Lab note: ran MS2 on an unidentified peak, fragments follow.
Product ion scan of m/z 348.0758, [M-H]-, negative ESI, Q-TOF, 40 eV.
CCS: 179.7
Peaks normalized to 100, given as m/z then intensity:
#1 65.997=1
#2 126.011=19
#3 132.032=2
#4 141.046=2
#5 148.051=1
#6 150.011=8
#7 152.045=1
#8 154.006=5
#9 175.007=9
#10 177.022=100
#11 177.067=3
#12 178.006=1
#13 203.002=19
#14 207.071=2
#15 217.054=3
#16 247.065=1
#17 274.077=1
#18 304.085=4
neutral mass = 349.0829
precursor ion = C16H15ClN3O4-
fragments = 304.085 C15H15ClN3O2-; 203.002 C10H4ClN2O-; 177.022 C9H6ClN2-; 175.007 C9H4ClN2-
neutral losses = CO2 (carbon dioxide) to 304.085
formula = C16H16ClN3O4
rdbe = 10
groups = carboxylic acid; amide; benzene ring; morpholine; pyrazole; aryl chloride
smiles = O=C(O)CC1CN(C(=O)c2cnn(-c3cccc(Cl)c3)c2)CCO1
